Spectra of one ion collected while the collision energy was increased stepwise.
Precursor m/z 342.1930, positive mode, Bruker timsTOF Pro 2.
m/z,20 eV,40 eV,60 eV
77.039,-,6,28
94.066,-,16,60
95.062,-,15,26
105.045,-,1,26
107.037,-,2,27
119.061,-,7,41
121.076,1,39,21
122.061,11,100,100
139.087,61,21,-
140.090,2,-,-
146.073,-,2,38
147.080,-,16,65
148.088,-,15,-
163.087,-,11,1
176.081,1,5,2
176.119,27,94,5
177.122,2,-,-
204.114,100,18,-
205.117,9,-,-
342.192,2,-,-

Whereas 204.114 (C11H14N3O+) is the most intense fragment under gentle conditions, 122.061 (C7H8NO+) prevails under harsh ones.
{"adduct": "[M+H]+", "formula": "C18H23N5O2", "smiles": "COc1cccc(CNC2CC(=O)N(C3CC3)C2c2ccnn2C)n1", "name": "(4R,5R)-1-cyclopropyl-4-{[(6-methoxypyridin-2-yl)methyl]amino}-5-(1-methyl-1H-pyrazol-5-yl)pyrrolidin-2-one"}
